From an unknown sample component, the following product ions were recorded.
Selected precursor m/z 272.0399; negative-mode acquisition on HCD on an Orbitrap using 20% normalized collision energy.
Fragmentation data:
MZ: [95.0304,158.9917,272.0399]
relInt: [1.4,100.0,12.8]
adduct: [M-H]-
neutral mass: 273.0471
formula: C11H12FNO4S
groups: carboxylic acid; sulfonamide; benzene ring; pyrrolidine; aryl fluoride
name: 1-[(4-fluorophenyl)sulfonyl]-2-pyrrolidinecarboxylic acid
smiles: O=C(O)C1CCCN1S(=O)(=O)c1ccc(F)cc1
